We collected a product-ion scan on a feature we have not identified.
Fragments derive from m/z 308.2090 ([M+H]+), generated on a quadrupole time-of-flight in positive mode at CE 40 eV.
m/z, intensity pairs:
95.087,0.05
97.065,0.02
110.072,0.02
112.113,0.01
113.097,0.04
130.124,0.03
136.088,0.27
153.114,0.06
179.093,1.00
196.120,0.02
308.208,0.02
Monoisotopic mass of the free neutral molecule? 307.2008
Identify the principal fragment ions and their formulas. 179.093 C8H11N4O+, 153.114 C7H13N4+, 136.088 C7H10N3+
Which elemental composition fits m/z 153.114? C7H13N4+
Neutral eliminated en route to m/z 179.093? C7H15NO
Predicted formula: C15H25N5O2
double_bond_equivalents: 6
Annotation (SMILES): Cc1nc2n(n1)CC(NC(=O)NCC1CC(C)(C)CO1)CC2
